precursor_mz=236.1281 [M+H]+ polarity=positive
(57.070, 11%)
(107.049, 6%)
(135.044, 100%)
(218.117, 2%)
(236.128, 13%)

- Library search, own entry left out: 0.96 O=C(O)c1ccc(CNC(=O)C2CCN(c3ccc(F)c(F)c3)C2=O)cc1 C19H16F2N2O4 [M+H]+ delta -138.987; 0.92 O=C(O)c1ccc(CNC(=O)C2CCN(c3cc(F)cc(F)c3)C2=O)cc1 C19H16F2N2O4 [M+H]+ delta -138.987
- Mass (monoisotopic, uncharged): 235.1208
- Formulas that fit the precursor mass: C13H17NO3 (-0.1 ppm), C11H19F2NS (+0.8 ppm), C6H17N7OS (-3.0 ppm), C8H18ClN5O (+3.6 ppm); 6 CHNOPSFCl formulas within 5 ppm
- Best-fit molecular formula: C13H17NO3
- Product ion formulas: 135.044 C8H7O2+; 107.049 C7H7O+; 57.070 C4H9+
- Informative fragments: 57.070 = butyl cation
- Structure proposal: CC(C)(C)C(=O)NCc1ccc(C(=O)O)cc1
- Library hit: 4-[(2,2-DIMETHYLPROPANAMIDO)METHYL]BENZOIC ACID
- Which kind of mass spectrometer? Orbitrap ID-X
- Collision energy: NCE 30
